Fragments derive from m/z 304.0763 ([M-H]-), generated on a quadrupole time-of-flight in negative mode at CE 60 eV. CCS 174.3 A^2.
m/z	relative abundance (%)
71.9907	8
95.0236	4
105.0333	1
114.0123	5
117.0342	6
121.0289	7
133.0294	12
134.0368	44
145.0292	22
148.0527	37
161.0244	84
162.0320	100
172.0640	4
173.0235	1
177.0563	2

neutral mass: 305.0834
formula: C14H15N3O3S
name: 6-methoxy-N-(3-methyl-1,2,4-thiadiazol-5-yl)-3,4-dihydro-2H-1-benzopyran-3-carboxamide
smiles: O=C(Nc1nc(C)ns1)C1COc2ccc(OC)cc2C1
